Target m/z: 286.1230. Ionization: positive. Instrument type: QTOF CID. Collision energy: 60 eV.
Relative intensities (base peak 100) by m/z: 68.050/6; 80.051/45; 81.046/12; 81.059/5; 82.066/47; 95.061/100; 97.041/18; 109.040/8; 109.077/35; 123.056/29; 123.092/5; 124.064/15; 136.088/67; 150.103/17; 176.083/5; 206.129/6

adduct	[M+H]+
neutral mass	285.1147
precursor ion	C12H20N3O3S+
fragments	206.129 C11H16N3O+; 176.083 C9H10N3O+; 150.103 C8H12N3+; 136.088 C7H10N3+; 123.092 C7H11N2+; 81.046 C4H5N2+
formula	C12H19N3O3S
rdbe	5
groups	amide, pyrimidine
smiles	C(=O)(Nc1cnc(C(C)(C)C)nc1)C(C)S(C)(=O)=O
